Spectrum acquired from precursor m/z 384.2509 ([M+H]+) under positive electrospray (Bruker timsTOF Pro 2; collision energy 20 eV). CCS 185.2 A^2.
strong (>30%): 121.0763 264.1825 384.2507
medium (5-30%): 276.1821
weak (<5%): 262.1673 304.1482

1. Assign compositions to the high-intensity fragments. 276.1821 C14H22N5O+; 264.1825 C13H22N5O+; 121.0763 C7H9N2+
2. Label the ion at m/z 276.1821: C14H22N5O+
3. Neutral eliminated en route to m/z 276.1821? C6H8N2
4. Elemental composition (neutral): C20H29N7O
5. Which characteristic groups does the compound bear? amide, secondary amine, aniline nitrogen, pyrrolidine, imidazole, pyrimidine
6. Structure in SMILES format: Cc1nc(C(=O)N(C)C)nc(N2CCC(NCc3cnc4n3CCC4)C2)c1C
